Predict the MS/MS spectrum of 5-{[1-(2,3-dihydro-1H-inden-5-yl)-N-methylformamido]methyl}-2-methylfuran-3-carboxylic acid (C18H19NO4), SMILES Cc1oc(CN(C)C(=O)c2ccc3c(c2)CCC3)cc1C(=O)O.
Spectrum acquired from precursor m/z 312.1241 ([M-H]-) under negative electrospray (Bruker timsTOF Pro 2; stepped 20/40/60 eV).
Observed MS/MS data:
#1 117.0704 / 10 C9H9-
#2 174.0923 / 31 C11H12NO-
#3 268.1343 / 100 C17H18NO2-
#4 312.1242 / 17 C18H18NO4-
CCS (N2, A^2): 203.8
